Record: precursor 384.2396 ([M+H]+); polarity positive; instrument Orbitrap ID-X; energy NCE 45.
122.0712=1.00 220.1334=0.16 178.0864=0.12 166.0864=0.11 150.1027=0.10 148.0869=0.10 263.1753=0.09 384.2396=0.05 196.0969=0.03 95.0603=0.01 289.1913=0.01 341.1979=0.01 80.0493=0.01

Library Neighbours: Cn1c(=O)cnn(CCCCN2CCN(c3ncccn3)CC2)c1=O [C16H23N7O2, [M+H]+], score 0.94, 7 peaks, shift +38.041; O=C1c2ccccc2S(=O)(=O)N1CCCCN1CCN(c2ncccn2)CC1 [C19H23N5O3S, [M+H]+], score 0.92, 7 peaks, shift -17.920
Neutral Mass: 383.2321
Formula: C21H29N5O2
Fragments: 263.1753 C15H23N2O2+, 220.1334 C13H18NO2+, 178.0864 C10H12NO2+, 166.0864 C9H12NO2+, 150.1027 C8H12N3+, 148.0869 C8H10N3+, 122.0712 C6H8N3+
Class: Piperazines
Groups: imide; tertiary amine; piperazine; pyrimidine
Smiles: N1(CCCCN2C(=O)C3C4CCC(C4)C3C2=O)CCN(c2ncccn2)CC1
Name: Tandospirone
